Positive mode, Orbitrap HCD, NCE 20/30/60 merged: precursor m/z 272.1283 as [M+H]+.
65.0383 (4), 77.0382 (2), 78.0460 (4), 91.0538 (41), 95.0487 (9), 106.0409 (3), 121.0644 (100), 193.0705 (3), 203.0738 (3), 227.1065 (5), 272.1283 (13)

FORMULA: C16H17NO3
FRAGMENTS: 121.0644 C8H9O+; 95.0487 C6H7O+; 91.0538 C7H7+; 78.0460 C6H6+; 65.0383 C5H5+
RDBE: 9
